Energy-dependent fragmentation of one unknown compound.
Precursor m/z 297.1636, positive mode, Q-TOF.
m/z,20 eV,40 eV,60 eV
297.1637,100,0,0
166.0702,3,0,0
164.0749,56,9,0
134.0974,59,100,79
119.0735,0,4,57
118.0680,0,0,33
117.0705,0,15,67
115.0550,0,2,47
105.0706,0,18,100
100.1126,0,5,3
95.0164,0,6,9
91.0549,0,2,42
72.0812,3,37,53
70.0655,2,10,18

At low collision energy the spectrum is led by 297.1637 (C15H25N2O2S+); at high energy, 105.0706 (C8H9+) takes over.
What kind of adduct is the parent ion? [M+H]+. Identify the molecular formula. C15H24N2O2S. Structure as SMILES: CCS(=O)(=O)NCC(C)(C)N1CCc2ccccc2C1.
